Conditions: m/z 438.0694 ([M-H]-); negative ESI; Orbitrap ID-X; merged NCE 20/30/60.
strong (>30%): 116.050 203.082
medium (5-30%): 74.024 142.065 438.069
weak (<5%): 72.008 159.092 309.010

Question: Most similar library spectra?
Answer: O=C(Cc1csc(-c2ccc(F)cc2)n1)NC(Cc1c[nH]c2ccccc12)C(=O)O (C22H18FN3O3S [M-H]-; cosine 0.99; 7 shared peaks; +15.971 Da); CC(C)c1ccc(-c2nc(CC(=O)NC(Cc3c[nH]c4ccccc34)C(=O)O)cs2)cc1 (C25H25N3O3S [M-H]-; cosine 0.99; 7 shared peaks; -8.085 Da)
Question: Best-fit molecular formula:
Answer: C22H18ClN3O3S
Question: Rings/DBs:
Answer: 15
